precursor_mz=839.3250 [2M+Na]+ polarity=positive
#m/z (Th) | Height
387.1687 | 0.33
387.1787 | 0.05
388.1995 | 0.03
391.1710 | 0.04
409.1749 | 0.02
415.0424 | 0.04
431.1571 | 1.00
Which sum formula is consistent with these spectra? C23H24N2O5. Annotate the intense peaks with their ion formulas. 431.1571 C23H24N2NaO5+; 387.1687 C22H24N2NaO3+. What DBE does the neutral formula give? 13. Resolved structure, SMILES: COc1cc2c(cc1OC)C(CC(=O)O)N(C(=O)c1cc3ccccc3n1C)CC2. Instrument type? Bruker timsTOF Pro 2. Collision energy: 40 eV. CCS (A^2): 278.1.
